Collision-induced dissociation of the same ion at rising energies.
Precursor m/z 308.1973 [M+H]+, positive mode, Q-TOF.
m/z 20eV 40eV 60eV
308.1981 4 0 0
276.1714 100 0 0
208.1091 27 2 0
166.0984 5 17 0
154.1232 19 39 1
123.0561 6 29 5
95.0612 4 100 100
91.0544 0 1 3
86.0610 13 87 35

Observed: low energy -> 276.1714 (C15H22N3O2+) base peak; high energy -> 95.0612 (C5H7N2+) base peak.
Exercise: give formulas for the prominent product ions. 276.1714 C15H22N3O2+, 208.1091 C10H14N3O2+, 166.0984 C8H12N3O+, 154.1232 C9H16NO+, 123.0561 C6H7N2O+, 95.0612 C5H7N2+, 86.0610 C4H8NO+. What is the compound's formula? C16H25N3O3. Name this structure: 1-[3-(2-methoxycyclopentyl)morpholin-4-yl]-2-(1-methyl-1H-pyrazol-4-yl)ethan-1-one. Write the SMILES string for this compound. N1(C(=O)Cc2cnn(C)c2)CCOCC1C1CCCC1OC.
